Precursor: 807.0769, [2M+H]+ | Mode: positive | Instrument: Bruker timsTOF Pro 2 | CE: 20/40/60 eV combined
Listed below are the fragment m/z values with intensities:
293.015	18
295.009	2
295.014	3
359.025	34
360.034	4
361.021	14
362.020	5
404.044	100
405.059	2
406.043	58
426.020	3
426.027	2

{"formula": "C16H13ClF3N3O2S", "groups": "amide, lactam, benzene ring, thiazole, trifluoromethyl, aryl chloride", "smiles": "O=C1CCC(C(=O)Nc2ncc(Cc3cc(C(F)(F)F)ccc3Cl)s2)N1"}
